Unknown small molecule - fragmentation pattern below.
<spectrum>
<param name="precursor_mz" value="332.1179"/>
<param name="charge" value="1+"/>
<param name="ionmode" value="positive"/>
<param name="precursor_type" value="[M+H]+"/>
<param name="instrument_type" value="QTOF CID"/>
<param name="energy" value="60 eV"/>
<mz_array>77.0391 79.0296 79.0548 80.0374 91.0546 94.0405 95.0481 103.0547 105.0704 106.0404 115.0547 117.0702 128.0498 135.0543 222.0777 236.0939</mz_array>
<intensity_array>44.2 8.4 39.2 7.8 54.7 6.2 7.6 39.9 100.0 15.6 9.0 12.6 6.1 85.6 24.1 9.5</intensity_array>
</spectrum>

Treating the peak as [M+H]+ leaves a neutral of 332.1179 - 1.0073 = 331.1106 Da.
Against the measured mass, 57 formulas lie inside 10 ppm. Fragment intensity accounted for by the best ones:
C13H11F2N9 +0.2 ppm, 100%
C15H17N5O2S +1.0 ppm, 100%
C10H12F3N9O -3.2 ppm, 100%
Peak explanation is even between C15H17N5O2S and C13H11F2N9. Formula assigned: C15H17N5O2S (+1.0 ppm, RDBE 10).
Reading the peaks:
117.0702 C9H9+, loss of C6H9N5O2S
115.0547 C9H7+, loss of C6H11N5O2S
105.0704 C8H9+, loss of C7H9N5O2S
103.0547 C8H7+, loss of C7H11N5O2S
91.0546 C7H7+, loss of C8H11N5O2S; benzyl/tropylium
77.0391 C6H5+, loss of C9H13N5O2S; phenyl
Answer: C15H17N5O2S, n1c(NS(=O)(=O)c2ccc(CC)c(CC)c2)nc2cnccn12
